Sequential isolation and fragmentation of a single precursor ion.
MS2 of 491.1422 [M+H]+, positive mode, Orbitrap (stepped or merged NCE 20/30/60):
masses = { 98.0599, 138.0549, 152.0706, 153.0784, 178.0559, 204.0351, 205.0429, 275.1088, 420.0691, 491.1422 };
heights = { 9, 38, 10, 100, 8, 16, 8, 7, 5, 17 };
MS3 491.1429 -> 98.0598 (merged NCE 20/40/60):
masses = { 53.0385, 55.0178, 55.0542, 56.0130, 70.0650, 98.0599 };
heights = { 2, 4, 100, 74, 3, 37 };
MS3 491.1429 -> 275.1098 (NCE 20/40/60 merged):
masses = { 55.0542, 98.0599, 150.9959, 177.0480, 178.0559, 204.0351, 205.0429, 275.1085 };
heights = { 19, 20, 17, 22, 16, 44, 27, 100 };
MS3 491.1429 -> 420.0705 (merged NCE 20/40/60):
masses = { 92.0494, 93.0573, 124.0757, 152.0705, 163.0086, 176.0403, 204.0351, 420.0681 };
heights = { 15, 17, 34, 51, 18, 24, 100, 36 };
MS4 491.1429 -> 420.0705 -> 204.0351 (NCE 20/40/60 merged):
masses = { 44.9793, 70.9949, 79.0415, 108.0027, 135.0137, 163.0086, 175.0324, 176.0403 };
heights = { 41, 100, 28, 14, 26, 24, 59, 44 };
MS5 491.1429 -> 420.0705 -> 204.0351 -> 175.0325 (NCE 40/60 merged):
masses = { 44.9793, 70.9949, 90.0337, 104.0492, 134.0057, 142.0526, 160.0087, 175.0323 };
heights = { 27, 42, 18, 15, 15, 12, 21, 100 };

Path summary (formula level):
C22H27N4O5S2+ -(C17H19N3O4S2)-> C5H8NO+
C22H27N4O5S2+ -(C4H9N)-> C18H18N3O5S2+
formula: C22H26N4O5S2
class: Benzenoids > Benzene and substituted derivatives > Sulfanilides
smiles: COc1ccc(NS(=O)(=O)c2cc(-c3nc(C)c(C(=O)N4CCCC4)s3)n(C)c2)c(OC)c1
